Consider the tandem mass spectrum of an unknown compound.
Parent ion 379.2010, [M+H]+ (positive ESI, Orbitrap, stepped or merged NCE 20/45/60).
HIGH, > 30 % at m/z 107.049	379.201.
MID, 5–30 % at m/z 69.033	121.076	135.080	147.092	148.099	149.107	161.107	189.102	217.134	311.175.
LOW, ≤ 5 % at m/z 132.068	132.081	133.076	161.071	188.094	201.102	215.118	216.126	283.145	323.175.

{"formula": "C23H26N2O3", "smiles": "CCOc1ccc(CC(=O)Nc2ccc3c(c2)CCCN3C(=O)C2CC2)cc1"}
